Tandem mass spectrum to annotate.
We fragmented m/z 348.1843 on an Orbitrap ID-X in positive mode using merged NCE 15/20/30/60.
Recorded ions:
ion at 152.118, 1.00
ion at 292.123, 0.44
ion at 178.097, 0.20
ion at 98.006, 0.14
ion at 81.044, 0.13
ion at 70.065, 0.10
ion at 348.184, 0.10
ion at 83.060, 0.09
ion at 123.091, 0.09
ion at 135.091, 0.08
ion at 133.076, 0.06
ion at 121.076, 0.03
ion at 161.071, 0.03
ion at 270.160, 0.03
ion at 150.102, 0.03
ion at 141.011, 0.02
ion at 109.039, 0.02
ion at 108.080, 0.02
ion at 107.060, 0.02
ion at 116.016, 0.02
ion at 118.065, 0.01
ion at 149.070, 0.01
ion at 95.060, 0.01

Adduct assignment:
[M+H]+
What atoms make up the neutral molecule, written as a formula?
C17H25N5OS
functional_groups:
urea, piperidine, imidazole, thiazole
Predicted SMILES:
n1(C(C)(C)C)cncc1C1CCCN(C(=O)NCc2nccs2)C1
